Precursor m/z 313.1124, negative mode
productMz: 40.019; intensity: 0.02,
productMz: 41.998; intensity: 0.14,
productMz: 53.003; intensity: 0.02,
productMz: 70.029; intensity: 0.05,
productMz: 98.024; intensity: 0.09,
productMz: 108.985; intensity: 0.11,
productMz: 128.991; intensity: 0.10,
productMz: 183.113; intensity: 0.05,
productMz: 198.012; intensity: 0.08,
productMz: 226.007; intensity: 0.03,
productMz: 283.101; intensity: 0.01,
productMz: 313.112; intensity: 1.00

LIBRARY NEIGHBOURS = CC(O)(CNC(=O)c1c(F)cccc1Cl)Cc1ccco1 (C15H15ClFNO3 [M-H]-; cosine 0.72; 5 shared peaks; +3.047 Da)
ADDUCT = [M-H]-
NEUTRAL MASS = 314.1197
FORMULA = C15H20ClFN2O2
PRECURSOR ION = C15H19ClFN2O2-
FRAGMENTS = 128.991 C6H3ClF-, 108.985 C6H2Cl-, 41.998 CNO-
RDBE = 6
SMILES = O=C(NC(CO)CN1CCCCC1)c1cc(F)cc(Cl)c1
INSTRUMENT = Orbitrap ID-X, MSn scans merged into one pseudo-MS2
COLLISION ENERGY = merged NCE 20/40/45/60
